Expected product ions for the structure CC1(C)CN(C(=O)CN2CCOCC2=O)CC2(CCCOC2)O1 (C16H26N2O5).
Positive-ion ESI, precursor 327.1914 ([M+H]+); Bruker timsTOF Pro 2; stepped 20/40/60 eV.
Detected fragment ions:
strong (>30%): 142.050 114.055 86.060 327.192
medium (5-30%): 97.065 309.181 186.149
weak (<5%): 84.081 168.139 79.055
CCS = 172.9
